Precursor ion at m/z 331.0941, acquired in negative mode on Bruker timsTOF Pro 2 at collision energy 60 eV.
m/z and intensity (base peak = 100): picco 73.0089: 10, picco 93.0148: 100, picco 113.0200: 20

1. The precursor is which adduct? [M-H]-
2. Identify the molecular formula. C14H18F2N2O3S
3. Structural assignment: CC1CC(S(=O)(=O)NCCNC(=O)c2c(F)cccc2F)C1
